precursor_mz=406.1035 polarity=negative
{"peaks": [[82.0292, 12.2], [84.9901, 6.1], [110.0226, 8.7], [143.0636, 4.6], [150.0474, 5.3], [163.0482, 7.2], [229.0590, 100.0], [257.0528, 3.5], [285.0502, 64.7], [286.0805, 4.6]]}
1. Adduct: [M+HCOO]-
2. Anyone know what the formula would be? C15H15F4N3O3
3. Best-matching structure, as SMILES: O=C(NC1CCN(c2cccc(OC(F)(F)F)c2)C1=O)N1CC(F)C1
4. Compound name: 3-fluoro-N-{2-oxo-1-[3-(trifluoromethoxy)phenyl]pyrrolidin-3-yl}azetidine-1-carboxamide
5. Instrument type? Bruker timsTOF Pro 2
6. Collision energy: 40 eV
7. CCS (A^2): 191.4
